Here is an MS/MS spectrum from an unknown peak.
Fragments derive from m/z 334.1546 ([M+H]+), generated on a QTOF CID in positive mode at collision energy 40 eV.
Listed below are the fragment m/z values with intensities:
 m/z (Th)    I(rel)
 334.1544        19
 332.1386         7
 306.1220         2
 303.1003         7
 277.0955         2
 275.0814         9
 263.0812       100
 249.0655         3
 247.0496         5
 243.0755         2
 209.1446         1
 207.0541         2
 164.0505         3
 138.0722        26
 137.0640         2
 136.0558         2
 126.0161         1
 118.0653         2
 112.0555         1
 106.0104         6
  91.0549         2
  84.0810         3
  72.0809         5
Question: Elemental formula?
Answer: C15H19F4N3O
Question: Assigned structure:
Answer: CCN1CCN(c2ccc(C(=O)NCC(F)(F)F)cc2F)CC1
